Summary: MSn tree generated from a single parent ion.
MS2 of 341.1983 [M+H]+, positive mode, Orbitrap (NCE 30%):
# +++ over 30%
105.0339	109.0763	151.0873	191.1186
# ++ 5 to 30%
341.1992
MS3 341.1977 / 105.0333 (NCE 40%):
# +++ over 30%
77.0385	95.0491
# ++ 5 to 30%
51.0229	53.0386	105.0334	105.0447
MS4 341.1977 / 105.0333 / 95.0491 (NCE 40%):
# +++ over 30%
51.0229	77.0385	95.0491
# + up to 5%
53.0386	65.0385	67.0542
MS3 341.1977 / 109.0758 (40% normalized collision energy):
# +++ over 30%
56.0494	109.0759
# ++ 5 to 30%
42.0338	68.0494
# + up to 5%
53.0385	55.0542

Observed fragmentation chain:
C19H25N4O2+, minus C12H20N4O gives C7H5O+
C19H25N4O2+, minus C13H16N2O2 gives C6H9N2+
Formula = C19H24N4O2
Smiles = Cc1c(CCC(=O)N2CCN(C(=O)c3ccccc3)CC2)cnn1C
